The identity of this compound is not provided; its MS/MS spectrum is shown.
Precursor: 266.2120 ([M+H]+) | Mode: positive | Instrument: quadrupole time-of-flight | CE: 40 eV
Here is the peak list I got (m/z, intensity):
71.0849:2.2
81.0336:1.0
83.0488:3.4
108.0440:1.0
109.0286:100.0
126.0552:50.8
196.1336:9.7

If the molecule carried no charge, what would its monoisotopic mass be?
265.2042
Which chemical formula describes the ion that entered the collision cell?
C16H28NO2+
Which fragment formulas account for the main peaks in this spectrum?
196.1336 C11H18NO2+; 126.0552 C6H8NO2+; 109.0286 C6H5O2+
Which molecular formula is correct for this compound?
C16H27NO2
Please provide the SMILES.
Cc1ccoc1C(=O)N(CC(C)(C)C)CC(C)(C)C
